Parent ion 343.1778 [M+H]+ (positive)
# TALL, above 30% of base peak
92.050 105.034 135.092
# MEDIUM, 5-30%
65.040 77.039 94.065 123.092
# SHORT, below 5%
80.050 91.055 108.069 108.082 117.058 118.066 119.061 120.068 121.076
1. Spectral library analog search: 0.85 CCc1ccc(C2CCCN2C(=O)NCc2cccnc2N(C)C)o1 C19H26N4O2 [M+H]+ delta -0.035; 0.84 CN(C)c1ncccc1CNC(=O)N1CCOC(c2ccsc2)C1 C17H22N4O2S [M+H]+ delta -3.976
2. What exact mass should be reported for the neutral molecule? 342.1692
3. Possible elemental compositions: C18H22N4O3 (+3.9 ppm), C16H24F2N4S (+4.5 ppm), C13H28F2N4S2 (-5.3 ppm); 46 CHNOPSFCl formulas within 10 ppm
4. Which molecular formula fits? C18H22N4O3
5. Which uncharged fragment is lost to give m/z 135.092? C10H12N2O3
6. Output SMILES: CN(C)c1ncccc1CNC(=O)C(CO)NC(=O)c1ccccc1
7. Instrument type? Bruker timsTOF Pro 2
8. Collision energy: 60 eV
